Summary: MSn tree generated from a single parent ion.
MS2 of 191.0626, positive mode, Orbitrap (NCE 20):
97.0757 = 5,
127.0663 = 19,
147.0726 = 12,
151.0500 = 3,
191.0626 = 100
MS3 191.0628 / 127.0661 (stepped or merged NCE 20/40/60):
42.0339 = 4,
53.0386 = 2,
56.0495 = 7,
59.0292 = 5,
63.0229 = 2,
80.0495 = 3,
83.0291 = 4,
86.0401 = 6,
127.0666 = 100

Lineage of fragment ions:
C7H9F2N2O2+, minus CHFO2 gives C6H8FN2+
adduct: [M+H]+
formula: C7H8F2N2O2
smiles: FC(F)c1c(C(=O)O)c(C)nn1C
